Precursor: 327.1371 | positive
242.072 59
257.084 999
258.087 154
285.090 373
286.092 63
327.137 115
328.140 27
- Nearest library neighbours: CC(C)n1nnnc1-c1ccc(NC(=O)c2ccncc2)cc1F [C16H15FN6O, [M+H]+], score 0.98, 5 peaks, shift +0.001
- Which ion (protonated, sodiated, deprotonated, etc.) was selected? [M+H]+
- Which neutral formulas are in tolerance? C18H19ClN4 (0.0 ppm), C16H15FN6O (+2.1 ppm), C15H20ClFN4O (-3.5 ppm), C16H23O5P (+4.6 ppm); 54 CHNOPSFCl formulas within 10 ppm
- MolecularFormula: C16H15FN6O
- Major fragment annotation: 285.090 C13H10FN6O+
- Structure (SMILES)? CC(C)n1nnnc1-c1ccc(NC(=O)c2cccnc2)cc1F
- Which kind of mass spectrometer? Bruker timsTOF Pro 2
- Energy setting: 20 eV
- Collision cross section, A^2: 181.1
